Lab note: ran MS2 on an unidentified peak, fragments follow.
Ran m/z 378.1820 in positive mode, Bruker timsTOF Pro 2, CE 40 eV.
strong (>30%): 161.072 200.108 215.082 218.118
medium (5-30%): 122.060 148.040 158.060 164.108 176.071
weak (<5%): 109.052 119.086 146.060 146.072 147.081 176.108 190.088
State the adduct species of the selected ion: [M+H]+. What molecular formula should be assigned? C22H23N3O3. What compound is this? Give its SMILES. Cc1cccc2c(=O)n(CCC(=O)Nc3cccc4c3OC(C)(C)C4)cnc12.
